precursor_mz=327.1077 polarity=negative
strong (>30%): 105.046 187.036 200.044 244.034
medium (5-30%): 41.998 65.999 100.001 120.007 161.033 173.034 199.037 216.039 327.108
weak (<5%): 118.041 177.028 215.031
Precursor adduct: [M-H]-
Which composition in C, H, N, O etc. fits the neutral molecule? C14H15F3N4O2
Precursor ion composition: C14H14F3N4O2-
Notable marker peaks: 41.998 = cyanate
What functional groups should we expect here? amide; pyrimidine; trifluoromethyl
What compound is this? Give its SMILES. Cc1nc(C(=O)Nc2cc(C(C)(C)C)no2)cc(C(F)(F)F)n1
Instrument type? Orbitrap ID-X
Energy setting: NCE 45
